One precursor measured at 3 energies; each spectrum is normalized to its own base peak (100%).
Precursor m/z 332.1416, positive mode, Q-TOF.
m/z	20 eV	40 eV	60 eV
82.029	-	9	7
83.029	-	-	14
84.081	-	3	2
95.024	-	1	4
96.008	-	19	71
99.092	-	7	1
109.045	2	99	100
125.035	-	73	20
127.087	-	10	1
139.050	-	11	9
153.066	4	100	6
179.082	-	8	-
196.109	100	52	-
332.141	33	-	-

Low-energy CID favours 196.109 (C9H14N3O2+), whereas high-energy CID favours 109.045 (C7H6F+).
{"adduct": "[M+H]+", "fragments": "196.109 C9H14N3O2+; 153.066 C7H9N2O2+; 139.050 C6H7N2O2+; 127.087 C6H11N2O+; 125.035 C5H5N2O2+; 109.045 C7H6F+; 96.008 C4H2NO2+", "formula": "C17H18FN3O3", "smiles": "O=C(Cc1cccc(F)c1)N1CCCN(C(=O)c2ccon2)CC1"}
